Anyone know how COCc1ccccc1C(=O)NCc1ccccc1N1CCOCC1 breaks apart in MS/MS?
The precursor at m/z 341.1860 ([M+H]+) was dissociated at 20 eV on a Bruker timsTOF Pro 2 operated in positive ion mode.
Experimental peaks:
mz        int (%)
===================
149.0603  56
164.1078  19
176.1076  99
341.1870  100
Ion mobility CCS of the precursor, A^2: 179.1
